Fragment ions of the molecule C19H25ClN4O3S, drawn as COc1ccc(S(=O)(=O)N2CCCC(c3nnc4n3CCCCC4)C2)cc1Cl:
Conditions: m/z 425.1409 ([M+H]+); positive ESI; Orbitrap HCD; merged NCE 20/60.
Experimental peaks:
dominant: m/z 425.141 [C19H26ClN4O3S+] 164.118 [C9H14N3+] 138.102 [C7H12N3+]
intermediate: m/z 219.161 [C12H19N4+] 190.134 [C11H16N3+] 178.134 [C10H16N3+] 151.110 [C8H13N3+] 83.073 [C5H9N+]
